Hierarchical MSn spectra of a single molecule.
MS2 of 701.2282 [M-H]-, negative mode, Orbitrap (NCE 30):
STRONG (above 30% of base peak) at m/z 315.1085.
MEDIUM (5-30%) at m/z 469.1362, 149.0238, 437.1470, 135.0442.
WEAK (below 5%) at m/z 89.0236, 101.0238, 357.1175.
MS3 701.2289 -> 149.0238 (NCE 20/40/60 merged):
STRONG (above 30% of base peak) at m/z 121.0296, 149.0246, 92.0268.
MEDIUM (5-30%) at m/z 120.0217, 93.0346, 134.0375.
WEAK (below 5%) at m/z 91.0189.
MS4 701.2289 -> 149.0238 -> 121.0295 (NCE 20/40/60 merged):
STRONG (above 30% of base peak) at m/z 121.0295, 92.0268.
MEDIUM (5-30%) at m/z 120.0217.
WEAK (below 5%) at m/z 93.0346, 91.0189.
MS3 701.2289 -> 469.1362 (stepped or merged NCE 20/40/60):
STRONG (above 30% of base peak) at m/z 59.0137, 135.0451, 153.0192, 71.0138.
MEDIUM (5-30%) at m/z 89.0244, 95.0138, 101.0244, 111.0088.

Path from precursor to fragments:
C31H41O18- -(C23H36O15)-> C8H5O3- -(CO)-> C7H5O2-
C31H41O18- -(C10H16O6)-> C21H25O12-
Give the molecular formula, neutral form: C31H42O18
Structural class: Saccharolipids
Proper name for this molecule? Neonuezhenide
Tentative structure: CC=C1C(OC2OC(CO)C(O)C(O)C2O)OC=C(C(=O)OC)C1CC(=O)OCC1OC(OCCc2ccc(O)c(O)c2)C(O)C(O)C1O
Organism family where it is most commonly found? Oleaceae
